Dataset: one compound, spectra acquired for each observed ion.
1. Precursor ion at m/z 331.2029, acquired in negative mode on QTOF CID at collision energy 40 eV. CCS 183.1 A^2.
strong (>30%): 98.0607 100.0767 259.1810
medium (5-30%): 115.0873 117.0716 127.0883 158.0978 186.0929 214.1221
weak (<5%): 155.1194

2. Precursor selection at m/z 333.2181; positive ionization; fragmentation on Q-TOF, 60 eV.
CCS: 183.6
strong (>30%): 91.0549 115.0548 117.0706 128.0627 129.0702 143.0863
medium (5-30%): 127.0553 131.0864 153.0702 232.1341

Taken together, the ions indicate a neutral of 332.2102 from 331.2029 as [M-H]-; 332.2108 from 333.2181 as [M+H]+.
- State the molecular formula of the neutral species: C19H28N2O3
- Top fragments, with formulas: from the [M+H]+ precursor, 143.0863 C11H11+; 129.0702 C10H9+; 128.0627 C10H8+; 117.0706 C9H9+; 91.0549 C7H7+
- Propose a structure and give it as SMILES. CCN(CC)C(=O)C(C)N1CCC(c2ccccc2C(=O)O)CC1
